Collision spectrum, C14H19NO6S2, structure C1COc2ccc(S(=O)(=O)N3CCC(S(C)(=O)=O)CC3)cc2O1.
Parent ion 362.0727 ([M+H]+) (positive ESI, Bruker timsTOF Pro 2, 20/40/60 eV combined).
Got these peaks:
large, >30% | 135.045	199.007	362.073	107.013
medium, 5-30% | 151.040	82.066	282.080	163.051
small, <5% | 228.035
